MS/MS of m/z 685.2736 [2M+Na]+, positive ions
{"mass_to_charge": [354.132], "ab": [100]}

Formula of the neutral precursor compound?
C18H21NO5
Which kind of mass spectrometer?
Bruker timsTOF Pro 2
Which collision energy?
20 eV
Collision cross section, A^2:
253.1
